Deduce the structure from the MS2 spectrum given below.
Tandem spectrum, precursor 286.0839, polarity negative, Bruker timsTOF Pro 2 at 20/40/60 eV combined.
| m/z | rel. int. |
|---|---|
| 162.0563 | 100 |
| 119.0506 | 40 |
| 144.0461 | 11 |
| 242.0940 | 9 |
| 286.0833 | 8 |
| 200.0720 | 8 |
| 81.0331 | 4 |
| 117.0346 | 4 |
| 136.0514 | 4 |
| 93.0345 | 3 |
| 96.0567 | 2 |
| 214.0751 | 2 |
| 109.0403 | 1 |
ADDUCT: [M-H]-
FRAGMENTS: 242.0940 C13H12N3O2-, 162.0563 C9H8NO2-, 144.0461 C9H6NO-, 119.0506 C8H7O-, 117.0346 C8H5O-
FORMULA: C14H13N3O4
GROUPS: carboxylic acid; amide; benzene ring; pyrazole
SMILES: O=C(O)Cn1ccc(NC(=O)C2Cc3ccccc3O2)n1
NAME: 2-[3-(2,3-dihydro-1-benzofuran-2-amido)-1H-pyrazol-1-yl]acetic acid
